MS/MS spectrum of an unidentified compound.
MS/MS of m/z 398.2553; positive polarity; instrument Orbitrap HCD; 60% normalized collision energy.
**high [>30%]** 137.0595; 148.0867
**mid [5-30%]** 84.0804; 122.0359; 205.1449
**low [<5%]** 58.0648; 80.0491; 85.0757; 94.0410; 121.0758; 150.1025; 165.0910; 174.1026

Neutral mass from [M+H]+: 398.2553 - 1.0073 = 397.2480 Da.
Elemental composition C22H31N5O2 (+0.6 ppm, RDBE 10), picked from 18 formulas within 5 ppm.
Candidate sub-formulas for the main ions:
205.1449 C11H17N4+, loss of C11H15NO2
174.1026 C10H12N3+, loss of C12H20N2O2
148.0867 C8H10N3+, loss of C14H22N2O2
137.0595 C8H9O2+, loss of C14H23N5
121.0758 C7H9N2+, loss of C15H23N3O2
85.0757 C4H9N2+, loss of C18H23N3O2
84.0804 C5H10N+, loss of C17H22N4O2
Assigned: 1-{6-[(4-ETHOXY-3-METHOXYPHENYL)METHYL]-5H,6H,7H,8H-PYRIDO[4,3-D]PYRIMIDIN-2-YL}-4-METHYLPIPERAZINE / C22H31N5O2 / CCOc1ccc(CN2CCc3nc(N4CCN(C)CC4)ncc3C2)cc1OC
